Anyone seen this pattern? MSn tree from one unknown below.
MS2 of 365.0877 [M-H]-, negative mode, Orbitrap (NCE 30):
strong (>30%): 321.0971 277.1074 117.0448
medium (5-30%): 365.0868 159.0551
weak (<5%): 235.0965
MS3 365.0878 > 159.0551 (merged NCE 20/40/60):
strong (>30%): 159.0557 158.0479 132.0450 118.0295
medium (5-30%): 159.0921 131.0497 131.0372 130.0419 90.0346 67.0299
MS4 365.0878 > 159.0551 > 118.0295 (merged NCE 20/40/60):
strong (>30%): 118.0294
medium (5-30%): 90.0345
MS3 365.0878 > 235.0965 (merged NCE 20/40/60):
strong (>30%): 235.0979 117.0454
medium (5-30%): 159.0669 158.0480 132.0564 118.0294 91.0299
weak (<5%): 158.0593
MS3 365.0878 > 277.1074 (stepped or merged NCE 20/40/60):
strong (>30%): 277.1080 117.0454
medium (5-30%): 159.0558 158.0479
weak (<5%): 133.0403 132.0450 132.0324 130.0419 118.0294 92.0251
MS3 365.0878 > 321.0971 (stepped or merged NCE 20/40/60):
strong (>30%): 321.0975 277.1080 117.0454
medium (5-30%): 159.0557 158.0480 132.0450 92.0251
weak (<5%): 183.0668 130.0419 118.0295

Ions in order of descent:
C18H13N4O5- -(C2O4)-> C16H13N4O-
C18H13N4O5- -(CO2)-> C17H13N4O3-
{"formula": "C18H14N4O5", "smiles": "c1cc(O)c(C(=O)O)cc1Nc1ccnc(Nc2cccc(C(=O)O)c2)n1", "name": "5-))2-(3-Carboxyanilino)pyrimidin-4-yl(amino(-2-hydroxybenzoic acid"}
